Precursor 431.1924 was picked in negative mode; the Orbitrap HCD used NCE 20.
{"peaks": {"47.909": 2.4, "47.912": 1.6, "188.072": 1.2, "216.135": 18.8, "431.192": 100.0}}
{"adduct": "[M-H]-", "formula": "C21H28N4O6", "smiles": "Cc1c(CC(=O)NCCCCC(NC(=O)C(C)N)C(=O)O)c(=O)oc2cc(N)ccc12", "name": "D-Ala-Lys-AMCA"}
